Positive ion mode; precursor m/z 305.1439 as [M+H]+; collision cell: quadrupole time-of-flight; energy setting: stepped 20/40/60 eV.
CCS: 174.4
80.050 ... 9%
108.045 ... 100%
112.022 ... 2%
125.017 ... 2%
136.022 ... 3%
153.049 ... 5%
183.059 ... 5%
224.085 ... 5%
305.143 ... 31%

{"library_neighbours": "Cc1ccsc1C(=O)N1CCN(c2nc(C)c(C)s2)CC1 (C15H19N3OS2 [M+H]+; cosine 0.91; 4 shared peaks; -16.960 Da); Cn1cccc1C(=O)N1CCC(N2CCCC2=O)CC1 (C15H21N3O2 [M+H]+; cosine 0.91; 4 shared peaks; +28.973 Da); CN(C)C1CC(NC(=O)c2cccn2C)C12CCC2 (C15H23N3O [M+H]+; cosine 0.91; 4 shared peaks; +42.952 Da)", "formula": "C15H20N4OS", "fragments": "224.085 C10H14N3OS+; 108.045 C6H6NO+; 80.050 C5H6N+", "smiles": "CCn1cc(C2CSCCN2C(=O)c2c[nH]cc2C)cn1"}
